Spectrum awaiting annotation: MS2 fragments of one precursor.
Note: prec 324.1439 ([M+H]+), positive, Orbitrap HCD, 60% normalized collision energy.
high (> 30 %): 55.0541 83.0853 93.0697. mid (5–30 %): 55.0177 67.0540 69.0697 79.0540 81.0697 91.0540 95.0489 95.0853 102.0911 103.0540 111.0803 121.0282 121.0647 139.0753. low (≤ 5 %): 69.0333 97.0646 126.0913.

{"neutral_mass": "323.1369", "formula": "C16H21NO6", "smiles": "COC(=O)c1ccc(OC(=O)CCCCCCC(=O)NO)cc1", "name": "Remetinostat"}
